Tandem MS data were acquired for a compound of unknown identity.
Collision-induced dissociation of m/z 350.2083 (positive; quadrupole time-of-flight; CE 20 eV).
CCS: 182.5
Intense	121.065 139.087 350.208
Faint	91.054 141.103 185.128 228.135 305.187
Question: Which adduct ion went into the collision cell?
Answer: [M+H]+
Question: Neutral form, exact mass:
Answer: 349.2002
Question: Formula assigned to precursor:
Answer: C18H28N3O4+
Question: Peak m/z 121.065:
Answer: C8H9O+
Question: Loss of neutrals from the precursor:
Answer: CH3NO (formamide (or NH3 + CO)) to 305.187
Question: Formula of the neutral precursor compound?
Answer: C18H27N3O4
Question: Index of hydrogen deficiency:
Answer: 7
Question: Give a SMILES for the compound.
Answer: COc1cccc(COC(C)C(=O)NC2CCN(CC(N)=O)CC2)c1
